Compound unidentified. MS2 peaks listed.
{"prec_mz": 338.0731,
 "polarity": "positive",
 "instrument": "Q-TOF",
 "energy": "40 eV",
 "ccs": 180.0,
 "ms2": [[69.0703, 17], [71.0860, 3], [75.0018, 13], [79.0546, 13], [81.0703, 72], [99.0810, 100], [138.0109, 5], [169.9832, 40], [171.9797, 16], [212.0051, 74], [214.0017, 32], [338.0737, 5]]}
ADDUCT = [M+H]+
FORMULA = C15H16ClN3O2S
SMILES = CC1(C(=O)Nc2nc(-c3cccc(Cl)c3)ns2)CCOCC1
